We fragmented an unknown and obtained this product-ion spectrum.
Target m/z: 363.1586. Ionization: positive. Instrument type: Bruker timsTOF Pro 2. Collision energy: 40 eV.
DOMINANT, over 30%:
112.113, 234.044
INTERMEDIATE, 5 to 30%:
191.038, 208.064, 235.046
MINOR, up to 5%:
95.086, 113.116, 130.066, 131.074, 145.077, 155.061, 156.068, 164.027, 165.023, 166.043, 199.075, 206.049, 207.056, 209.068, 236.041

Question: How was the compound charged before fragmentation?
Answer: [M+H]+
Question: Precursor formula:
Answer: C18H24ClN4O2+
Question: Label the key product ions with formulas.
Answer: 234.044 C11H9ClN3O+, 208.064 C10H11ClN3+, 191.038 C10H8ClN2+, 112.113 C7H14N+
Question: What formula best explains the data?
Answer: C18H23ClN4O2
Question: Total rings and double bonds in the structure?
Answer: 9
Question: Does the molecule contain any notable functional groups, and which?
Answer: alcohol; urea; benzene ring; pyrazole; aryl chloride
Question: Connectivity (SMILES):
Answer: Cc1cn(-c2ccccc2Cl)nc1NC(=O)N(CC(C)(C)O)C1CC1
